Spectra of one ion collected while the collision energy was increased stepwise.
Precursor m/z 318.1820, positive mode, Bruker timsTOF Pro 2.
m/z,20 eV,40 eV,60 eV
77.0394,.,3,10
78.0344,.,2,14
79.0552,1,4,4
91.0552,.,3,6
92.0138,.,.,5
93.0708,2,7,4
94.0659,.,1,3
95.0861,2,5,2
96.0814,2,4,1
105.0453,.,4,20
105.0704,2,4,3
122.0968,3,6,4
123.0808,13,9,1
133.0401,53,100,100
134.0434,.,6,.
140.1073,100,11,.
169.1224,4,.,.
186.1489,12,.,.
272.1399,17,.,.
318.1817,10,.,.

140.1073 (C8H14NO+) rules the low-energy spectrum, and 133.0401 (C7H5N2O+) rules the high-energy one.
Name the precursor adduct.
[M+H]+
What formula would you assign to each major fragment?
272.1399 C15H18N3O2+, 186.1489 C10H20NO2+, 140.1073 C8H14NO+, 133.0401 C7H5N2O+, 123.0808 C8H11O+, 105.0453 C6H5N2+, 78.0344 C5H4N+
Based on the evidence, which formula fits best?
C17H23N3O3
Assigned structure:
CCOC1CC(NC(=O)c2cc(C#N)[nH]c2C)C12CCOCC2
